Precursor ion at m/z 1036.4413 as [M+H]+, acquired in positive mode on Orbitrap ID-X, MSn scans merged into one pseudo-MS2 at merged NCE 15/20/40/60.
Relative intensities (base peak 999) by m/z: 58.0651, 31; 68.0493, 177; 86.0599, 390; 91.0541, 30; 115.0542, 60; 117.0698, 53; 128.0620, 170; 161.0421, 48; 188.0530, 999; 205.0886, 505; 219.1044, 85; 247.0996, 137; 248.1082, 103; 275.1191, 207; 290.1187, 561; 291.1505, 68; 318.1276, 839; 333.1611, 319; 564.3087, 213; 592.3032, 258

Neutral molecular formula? C55H66ClN7O9S. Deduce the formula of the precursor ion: C55H67ClN7O9S+. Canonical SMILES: N(Cc1ccc(-c2scnc2C)cc1)C(=O)C1CC(O)CN1C(=O)C(NC(=O)COCCOCCOCCNC(=O)c1ccc(-c2ccc3c(c2)C(Nc2ccc(Cl)cc2)CC(C)N3C(C)=O)cc1)C(C)(C)C. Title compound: MZP-54.
